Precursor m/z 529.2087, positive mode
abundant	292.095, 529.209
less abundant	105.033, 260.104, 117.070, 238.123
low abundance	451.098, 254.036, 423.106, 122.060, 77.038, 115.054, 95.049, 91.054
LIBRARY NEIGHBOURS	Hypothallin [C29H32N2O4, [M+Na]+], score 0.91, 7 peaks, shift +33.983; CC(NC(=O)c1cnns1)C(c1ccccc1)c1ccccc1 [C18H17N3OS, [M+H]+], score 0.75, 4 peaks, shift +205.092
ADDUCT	[M+Na]+
FORMULA	C32H30N2O4
FRAGMENTS	292.095 C16H15NNaO3+; 260.104 C16H15NNaO+; 105.033 C7H5O+
SMILES	c1(C(=O)NC(Cc2ccccc2)C(=O)OCC(Cc2ccccc2)NC(=O)c2ccccc2)ccccc1
NAME	Asperphenamate
INSTRUMENT	Orbitrap ID-X, MSn scans merged into one pseudo-MS2
COLLISION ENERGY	merged NCE 20/30/40/60
